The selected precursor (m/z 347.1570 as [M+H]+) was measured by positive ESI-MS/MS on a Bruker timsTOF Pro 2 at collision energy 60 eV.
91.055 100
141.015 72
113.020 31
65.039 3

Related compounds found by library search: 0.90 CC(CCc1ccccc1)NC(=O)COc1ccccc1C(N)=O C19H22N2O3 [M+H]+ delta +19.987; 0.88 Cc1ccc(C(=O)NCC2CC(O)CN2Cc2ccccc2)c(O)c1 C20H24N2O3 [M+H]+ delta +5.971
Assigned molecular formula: C19H20F2N2O2
Major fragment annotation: 141.015 C7H3F2O+, 113.020 C6H3F2+
Structure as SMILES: CN(Cc1ccccc1)C(=O)CCCNC(=O)c1ccc(F)cc1F
